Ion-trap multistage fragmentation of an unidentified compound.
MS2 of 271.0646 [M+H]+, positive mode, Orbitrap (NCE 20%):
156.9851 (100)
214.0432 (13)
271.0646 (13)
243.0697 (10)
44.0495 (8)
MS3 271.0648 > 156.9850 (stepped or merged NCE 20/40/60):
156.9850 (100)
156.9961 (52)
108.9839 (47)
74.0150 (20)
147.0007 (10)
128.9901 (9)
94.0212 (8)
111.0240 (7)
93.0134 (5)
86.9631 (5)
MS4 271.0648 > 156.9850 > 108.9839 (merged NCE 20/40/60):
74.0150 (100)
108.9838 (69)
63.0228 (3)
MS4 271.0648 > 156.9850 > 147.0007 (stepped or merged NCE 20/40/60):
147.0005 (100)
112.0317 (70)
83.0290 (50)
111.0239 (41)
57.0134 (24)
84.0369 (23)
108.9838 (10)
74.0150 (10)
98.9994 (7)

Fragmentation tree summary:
C12H13ClFN2O2+ -(C5H10N2O)-> C7H3ClFO+ -(CHFO)-> C6H2Cl+
Formula	C12H12ClFN2O2
Smiles	O=C1CN(C(=O)c2cccc(F)c2Cl)CCCN1
